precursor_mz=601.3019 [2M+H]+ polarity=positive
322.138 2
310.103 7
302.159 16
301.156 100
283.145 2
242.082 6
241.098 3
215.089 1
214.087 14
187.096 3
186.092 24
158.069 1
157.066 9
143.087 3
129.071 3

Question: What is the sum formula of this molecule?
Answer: C17H20N2O3
Question: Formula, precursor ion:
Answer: C34H41N4O6+
Question: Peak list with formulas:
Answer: 301.156 C17H21N2O3+, 214.087 C13H12NO2+, 186.092 C12H12NO+
Question: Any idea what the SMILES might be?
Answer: CCCNC(=O)CN1C(=O)CC2(CCc3ccccc32)C1=O
Question: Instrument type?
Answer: Bruker timsTOF Pro 2
Question: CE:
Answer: 20/40/60 eV combined
Question: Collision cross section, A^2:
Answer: 232.7
